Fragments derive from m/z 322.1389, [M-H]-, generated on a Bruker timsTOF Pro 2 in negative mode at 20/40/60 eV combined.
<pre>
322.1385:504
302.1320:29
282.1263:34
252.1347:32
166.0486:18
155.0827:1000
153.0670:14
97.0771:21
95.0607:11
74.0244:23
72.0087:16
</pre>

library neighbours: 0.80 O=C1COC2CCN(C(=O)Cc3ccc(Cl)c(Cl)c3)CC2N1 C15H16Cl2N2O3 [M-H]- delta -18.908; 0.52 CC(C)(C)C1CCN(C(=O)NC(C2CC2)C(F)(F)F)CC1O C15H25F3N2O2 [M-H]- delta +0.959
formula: C13H20F3N3O3
fragments: 282.1263 C13H17FN3O3-, 252.1347 C12H18N3O3-, 155.0827 C7H11N2O2-
groups: lactam; urea; piperidine; morpholine; trifluoromethyl
smiles: CC(C)C(NC(=O)N1CCC2OCC(=O)NC2C1)C(F)(F)F
